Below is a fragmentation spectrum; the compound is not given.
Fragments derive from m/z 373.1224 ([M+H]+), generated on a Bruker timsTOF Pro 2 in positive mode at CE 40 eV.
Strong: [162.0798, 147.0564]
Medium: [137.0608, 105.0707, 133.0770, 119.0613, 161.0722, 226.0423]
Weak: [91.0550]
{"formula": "C19H20N2O4S", "smiles": "COc1cc(Cc2noc(CCc3ccccc3)n2)ccc1S(C)(=O)=O", "name": "3-[(4-methanesulfonyl-3-methoxyphenyl)methyl]-5-(2-phenylethyl)-1,2,4-oxadiazole"}
